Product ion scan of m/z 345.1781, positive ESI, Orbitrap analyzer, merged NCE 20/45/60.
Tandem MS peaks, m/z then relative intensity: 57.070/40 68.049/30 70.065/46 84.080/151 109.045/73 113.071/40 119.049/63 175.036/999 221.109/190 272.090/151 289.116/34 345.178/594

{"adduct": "[M+H]+", "neutral_losses": "C4H8 (butene) to 289.116", "formula": "C17H23F3N2O2", "smiles": "CC(C)(C)NC(=O)C1CCN(Cc2ccc(OC(F)(F)F)cc2)C1"}
